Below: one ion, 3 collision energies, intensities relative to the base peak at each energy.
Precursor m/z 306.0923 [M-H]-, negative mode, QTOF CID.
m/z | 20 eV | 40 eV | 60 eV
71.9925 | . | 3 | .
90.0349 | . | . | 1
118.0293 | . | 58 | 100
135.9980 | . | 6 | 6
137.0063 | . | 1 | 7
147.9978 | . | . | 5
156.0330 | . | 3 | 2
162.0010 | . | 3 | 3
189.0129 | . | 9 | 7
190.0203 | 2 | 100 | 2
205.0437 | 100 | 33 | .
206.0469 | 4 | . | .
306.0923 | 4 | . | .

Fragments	205.0437 C10H9N2OS-, 190.0203 C9H6N2OS-
Formula	C14H17N3O3S
Smiles	COc1ccc(-c2csc(NC(=O)NC(C)CO)n2)cc1
Name	3-(1-hydroxypropan-2-yl)-1-[4-(4-methoxyphenyl)-1,3-thiazol-2-yl]urea
